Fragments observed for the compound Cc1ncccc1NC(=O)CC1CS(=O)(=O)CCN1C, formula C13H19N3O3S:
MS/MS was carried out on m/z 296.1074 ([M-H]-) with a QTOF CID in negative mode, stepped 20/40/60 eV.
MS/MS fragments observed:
77.9764 / 3 = CH2O2S-; 78.9847 / 7 = CH3O2S-; 103.9934 / 5; 107.0603 / 8 = C6H7N2-; 119.0168 / 12 = C4H7O2S-; 131.0165 / 8 = C5H7O2S-; 162.0593 / 100 = C6H12NO2S-; 296.1090 / 19 = C13H18N3O3S-
Ion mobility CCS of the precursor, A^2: 191.7
